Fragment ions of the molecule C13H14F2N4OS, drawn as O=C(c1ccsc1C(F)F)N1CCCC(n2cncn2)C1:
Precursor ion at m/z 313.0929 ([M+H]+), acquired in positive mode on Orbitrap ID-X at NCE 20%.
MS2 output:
over 30%: 160.987 224.054 244.060 293.087 313.093
